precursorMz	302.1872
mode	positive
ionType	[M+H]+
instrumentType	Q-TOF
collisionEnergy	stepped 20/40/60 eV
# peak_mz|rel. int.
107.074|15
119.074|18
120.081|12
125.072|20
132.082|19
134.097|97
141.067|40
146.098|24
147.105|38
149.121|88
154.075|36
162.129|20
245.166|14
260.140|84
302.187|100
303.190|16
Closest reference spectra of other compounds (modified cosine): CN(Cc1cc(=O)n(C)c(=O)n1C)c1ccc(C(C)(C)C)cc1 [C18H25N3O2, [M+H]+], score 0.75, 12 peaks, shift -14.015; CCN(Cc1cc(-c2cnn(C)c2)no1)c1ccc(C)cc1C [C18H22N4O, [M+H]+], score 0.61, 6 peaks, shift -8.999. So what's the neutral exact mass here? 301.1790. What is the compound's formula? C17H23N3O2. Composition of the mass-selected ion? C17H24N3O2+. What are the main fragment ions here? 260.140 C14H18N3O2+, 149.121 C10H15N+, 134.097 C9H12N+. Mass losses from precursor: C3H6 (propene) to 260.140. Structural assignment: Cc1cccc(C(C)C)c1NCc1cc(=O)n(C)c(=O)n1C.
